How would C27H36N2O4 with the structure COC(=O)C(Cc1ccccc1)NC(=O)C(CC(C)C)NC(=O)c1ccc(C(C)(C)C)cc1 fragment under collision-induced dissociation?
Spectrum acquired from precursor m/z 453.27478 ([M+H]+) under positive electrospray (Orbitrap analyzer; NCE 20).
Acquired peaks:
**high (> 30 %)** 274.18007 [C17H24NO2+] 246.18504 [C16H24NO+] 180.10184 [C10H14NO2+]
**mid (5–30 %)** 161.09630 [C11H13O+]
**low (≤ 5 %)** 120.08062 [C8H10N+]
